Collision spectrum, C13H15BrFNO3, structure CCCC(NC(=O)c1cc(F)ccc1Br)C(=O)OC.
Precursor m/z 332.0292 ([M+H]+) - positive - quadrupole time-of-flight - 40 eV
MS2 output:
#Ion m/z  Relative intensity (%)
200.9353  100
172.9402  20
Ion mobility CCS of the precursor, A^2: 160.1
